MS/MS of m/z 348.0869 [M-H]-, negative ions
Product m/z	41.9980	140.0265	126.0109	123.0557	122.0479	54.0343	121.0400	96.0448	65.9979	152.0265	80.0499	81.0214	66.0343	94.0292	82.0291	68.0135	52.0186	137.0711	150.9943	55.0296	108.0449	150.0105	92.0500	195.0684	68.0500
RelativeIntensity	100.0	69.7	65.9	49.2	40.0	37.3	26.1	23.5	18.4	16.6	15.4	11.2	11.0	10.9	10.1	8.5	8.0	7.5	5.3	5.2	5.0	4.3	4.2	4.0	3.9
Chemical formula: C15H16ClN5O3
Q: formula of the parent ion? C15H15ClN5O3-
Exercise: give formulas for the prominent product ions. 126.0109 C6H5ClN-, 96.0448 C5H6NO-, 80.0499 C5H6N-, 54.0343 C3H4N-, 41.9980 CNO-
Propose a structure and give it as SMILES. O=C(O)Cn1cc(C(=O)N2CCN(c3cccc(Cl)c3)CC2)nn1
Instrument: Orbitrap ID-X
Which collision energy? 60% (normalized)
